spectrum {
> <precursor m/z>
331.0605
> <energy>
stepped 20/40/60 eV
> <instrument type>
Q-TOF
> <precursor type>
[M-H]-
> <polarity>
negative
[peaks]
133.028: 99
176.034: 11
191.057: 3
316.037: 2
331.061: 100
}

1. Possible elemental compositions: C15H13ClN4O3 (+0.5 ppm), C16H8F4N4 (-2.2 ppm), C16H8N6O3 (+6.0 ppm), C14H10F2N6S (+6.6 ppm), C18H17FOS2 (-8.2 ppm); 99 CHNOPSFCl formulas within 10 ppm
2. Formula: C15H13ClN4O3
3. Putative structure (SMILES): COc1ccc(CNC(=O)c2cnc3[nH]c(=O)[nH]c3c2)cc1Cl
